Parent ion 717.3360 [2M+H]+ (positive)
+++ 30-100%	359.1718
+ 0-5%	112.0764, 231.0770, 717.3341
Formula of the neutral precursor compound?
C18H22N4O4
Moieties:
amide, lactam, benzene ring
Structure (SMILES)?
CCc1nc(COc2ccc(C(=O)NC3CCN(C)C(=O)C3)cc2)no1
Instrument:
Bruker timsTOF Pro 2
Which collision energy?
20 eV
CCS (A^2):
259.8
